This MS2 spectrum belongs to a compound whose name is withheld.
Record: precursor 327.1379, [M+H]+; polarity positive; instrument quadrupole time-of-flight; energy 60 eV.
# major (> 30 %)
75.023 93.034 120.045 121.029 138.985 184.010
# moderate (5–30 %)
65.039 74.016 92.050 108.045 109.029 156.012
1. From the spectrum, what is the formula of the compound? C15H22N2O4S
2. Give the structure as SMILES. CC(C)COC1CCN(C(=O)c2ccc(S(N)(=O)=O)cc2)C1
